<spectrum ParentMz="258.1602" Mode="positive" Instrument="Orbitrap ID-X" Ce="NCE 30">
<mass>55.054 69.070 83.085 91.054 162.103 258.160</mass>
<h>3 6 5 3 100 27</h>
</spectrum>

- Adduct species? [M+H]+
- What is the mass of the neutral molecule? 257.1528
- Suggest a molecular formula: C15H19N3O
- Can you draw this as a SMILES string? CC(C(=O)N1c2ccncc2N2CCC1C2)C1CC1
